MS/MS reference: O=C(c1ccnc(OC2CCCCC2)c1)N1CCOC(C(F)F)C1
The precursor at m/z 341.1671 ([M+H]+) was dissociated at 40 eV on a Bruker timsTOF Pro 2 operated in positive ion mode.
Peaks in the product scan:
HIGH [30-100%] | 259.0899
MID [5-30%] | 241.0794
LOW [0-5%] | 164.0528, 122.0246, 96.0454
CCS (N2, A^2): 181.5
